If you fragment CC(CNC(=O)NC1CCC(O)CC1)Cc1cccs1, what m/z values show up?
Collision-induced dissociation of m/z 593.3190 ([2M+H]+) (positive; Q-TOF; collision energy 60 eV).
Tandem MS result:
# dominant (> 30 %)
97.011 [C5H5S+],139.058 [C8H11S+],156.085 [C8H14NS+]
# minor (≤ 5 %)
177.034,179.105
Ion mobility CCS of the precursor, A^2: 250.8
